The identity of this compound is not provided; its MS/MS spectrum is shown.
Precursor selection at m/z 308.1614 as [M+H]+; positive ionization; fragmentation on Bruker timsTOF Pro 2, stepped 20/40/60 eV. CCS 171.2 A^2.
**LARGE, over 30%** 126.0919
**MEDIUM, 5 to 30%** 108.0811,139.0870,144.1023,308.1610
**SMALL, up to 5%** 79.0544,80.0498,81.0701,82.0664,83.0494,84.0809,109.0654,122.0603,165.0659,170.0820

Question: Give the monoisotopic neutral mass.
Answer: 307.1532
Question: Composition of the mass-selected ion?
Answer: C15H22N3O4+
Question: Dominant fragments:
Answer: 165.0659 C8H9N2O2+; 144.1023 C7H14NO2+; 139.0870 C7H11N2O+; 126.0919 C7H12NO+; 108.0811 C7H10N+; 83.0494 C5H7O+; 81.0701 C6H9+; 80.0498 C5H6N+
Question: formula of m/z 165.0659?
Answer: C8H9N2O2+
Question: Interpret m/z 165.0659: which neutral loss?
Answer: C7H13NO2
Question: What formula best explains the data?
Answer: C15H21N3O4
Question: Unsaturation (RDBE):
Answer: 7
Question: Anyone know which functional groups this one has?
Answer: carboxylic acid, urea, piperidine
Question: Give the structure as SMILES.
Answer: O=C(O)CC1CCCN(C(=O)NCc2cc(C3CC3)no2)C1
